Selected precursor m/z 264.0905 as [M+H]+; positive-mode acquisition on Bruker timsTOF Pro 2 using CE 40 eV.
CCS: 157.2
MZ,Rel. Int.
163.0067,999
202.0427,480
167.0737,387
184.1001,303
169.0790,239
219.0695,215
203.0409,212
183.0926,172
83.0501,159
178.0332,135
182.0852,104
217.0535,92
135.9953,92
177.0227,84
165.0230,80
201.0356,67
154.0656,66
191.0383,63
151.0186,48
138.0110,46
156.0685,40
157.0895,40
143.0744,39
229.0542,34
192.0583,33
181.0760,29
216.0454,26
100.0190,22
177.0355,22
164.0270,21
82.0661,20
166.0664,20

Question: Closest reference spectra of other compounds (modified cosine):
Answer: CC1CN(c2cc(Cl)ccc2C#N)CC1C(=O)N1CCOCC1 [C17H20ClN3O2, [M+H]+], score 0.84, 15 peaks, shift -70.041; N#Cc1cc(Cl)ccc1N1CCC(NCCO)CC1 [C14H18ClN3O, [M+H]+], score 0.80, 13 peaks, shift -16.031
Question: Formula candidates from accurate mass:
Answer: C5H16Cl2FN7 (+1.5 ppm), C13H14ClN3O (+2.6 ppm), C12H19Cl2NO (-4.4 ppm), C7H15F2NO7 (+5.9 ppm), C7H16ClF2N3O3 (-6.1 ppm); 22 CHNOPSFCl formulas within 10 ppm
Question: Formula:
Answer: C13H14ClN3O
Question: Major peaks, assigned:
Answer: 219.0695 C12H12ClN2+, 217.0535 C12H10ClN2+, 202.0427 C12H9ClN+, 184.1001 C12H12N2+, 183.0926 C12H11N2+, 167.0737 C12H9N+, 163.0067 C8H4ClN2+, 83.0501 C5H7O+
Question: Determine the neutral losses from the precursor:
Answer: CH3NO (formamide (or NH3 + CO)) to 219.0695
Question: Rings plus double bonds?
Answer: 8
Question: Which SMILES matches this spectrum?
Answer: CC1CN(c2cc(Cl)ccc2C#N)CC1C(N)=O
